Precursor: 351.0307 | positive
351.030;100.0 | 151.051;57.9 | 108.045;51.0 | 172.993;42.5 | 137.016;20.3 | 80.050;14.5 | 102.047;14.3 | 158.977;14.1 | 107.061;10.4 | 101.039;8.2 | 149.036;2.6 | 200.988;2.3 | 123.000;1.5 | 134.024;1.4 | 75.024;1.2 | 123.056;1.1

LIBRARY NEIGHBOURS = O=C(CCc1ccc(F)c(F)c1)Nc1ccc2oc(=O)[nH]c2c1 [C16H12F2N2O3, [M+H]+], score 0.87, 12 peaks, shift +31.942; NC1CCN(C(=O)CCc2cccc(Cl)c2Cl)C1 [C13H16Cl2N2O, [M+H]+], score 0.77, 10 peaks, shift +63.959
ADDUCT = [M+H]+
CANDIDATE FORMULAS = C16H12Cl2N2O3 (+2.6 ppm), C10H13ClF2O9 (+5.2 ppm), C20H8F2O2S (+6.0 ppm), C12H4F2N6O5 (+6.6 ppm), C14H11ClF4N2S (-9.5 ppm); 147 CHNOPSFCl formulas within 10 ppm
FORMULA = C16H12Cl2N2O3
GROUPS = amide; benzene ring; aryl chloride
SMILES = c1(Cl)c(Cl)cccc1CCC(=O)Nc1ccc2oc(=O)[nH]c2c1
NAME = 3-(2,3-dichlorophenyl)-N-(2-oxo-2,3-dihydro-1,3-benzoxazol-5-yl)propanamide
INSTRUMENT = Bruker timsTOF Pro 2
COLLISION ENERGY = 20/40/60 eV combined
CCS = 177.8
